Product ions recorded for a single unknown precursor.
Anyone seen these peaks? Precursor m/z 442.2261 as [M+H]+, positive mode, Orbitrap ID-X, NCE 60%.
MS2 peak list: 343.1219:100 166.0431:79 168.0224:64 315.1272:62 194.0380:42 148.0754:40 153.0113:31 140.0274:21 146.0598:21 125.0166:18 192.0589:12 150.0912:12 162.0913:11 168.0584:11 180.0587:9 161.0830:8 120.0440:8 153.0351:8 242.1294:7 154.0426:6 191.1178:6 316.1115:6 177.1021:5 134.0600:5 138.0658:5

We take [M+H]+, so the intact neutral weighs 442.2261 - 1.0073 = 441.2188 Da.
50 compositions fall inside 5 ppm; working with C23H31N5O2S (-2.3 ppm; RDBE 11).
Fragment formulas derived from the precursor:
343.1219 C17H19N4O2S+, loss of C6H13N
315.1272 C16H19N4OS+, loss of C7H13NO
194.0380 C8H8N3OS+, loss of C15H24N2O
168.0224 C6H6N3OS+, loss of C17H26N2O
166.0431 C7H8N3S+, loss of C16H24N2O2
Verdict: N-CYCLOHEXYL-2-({6-[4-(2-METHOXYPHENYL)PIPERAZIN-1-YL]PYRIMIDIN-4-YL}SULFANYL)ACETAMIDE, formula C23H31N5O2S, SMILES COc1ccccc1N1CCN(c2cc(SCC(=O)NC3CCCCC3)ncn2)CC1.
